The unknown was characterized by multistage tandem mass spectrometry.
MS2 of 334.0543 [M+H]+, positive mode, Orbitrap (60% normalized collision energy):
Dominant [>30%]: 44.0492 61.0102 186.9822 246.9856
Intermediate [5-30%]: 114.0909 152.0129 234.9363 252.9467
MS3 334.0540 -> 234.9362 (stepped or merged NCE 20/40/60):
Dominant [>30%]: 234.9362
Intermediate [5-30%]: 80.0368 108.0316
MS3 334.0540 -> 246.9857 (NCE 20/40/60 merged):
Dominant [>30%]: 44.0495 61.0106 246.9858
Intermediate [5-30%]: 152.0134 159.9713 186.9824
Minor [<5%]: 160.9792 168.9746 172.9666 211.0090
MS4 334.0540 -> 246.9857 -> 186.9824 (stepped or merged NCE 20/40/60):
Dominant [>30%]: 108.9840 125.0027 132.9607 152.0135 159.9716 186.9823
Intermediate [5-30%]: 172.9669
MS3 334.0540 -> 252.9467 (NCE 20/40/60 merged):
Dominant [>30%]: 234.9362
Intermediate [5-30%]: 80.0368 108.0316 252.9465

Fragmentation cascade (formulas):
C13H18Cl2N3OS+ -(C4H9NO)-> C9H9Cl2N2S+ -(C2H4S)-> C7H5Cl2N2+
FORMULA: C13H17Cl2N3OS
SMILES: C1CN(CCNC(=S)Nc2ccc(Cl)c(Cl)c2)CCO1
